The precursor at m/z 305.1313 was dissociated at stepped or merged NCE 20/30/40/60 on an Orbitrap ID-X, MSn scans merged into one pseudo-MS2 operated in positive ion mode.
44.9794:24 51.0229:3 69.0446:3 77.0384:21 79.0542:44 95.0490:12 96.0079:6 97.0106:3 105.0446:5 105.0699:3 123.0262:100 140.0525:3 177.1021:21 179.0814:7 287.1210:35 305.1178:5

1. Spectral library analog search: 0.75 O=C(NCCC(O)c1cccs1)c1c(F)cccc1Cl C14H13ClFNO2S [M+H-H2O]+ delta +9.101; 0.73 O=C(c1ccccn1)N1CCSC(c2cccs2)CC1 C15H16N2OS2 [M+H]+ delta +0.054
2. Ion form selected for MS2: [M+H]+
3. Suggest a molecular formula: C16H20N2O2S
4. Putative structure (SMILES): C(O)(CCNC(=O)NCCc1ccccc1)c1ccsc1
